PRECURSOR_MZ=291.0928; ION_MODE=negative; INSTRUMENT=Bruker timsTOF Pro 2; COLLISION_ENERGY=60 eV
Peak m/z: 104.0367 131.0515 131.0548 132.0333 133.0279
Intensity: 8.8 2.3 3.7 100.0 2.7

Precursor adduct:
[M-H]-
Molecular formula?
C13H16N4O2S
Any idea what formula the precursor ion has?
C13H15N4O2S-
Note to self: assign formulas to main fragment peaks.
131.0548 C6H11OS-
Candidate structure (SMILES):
Oc1ccc(-n2nnnc2SCC2CCOCC2)cc1
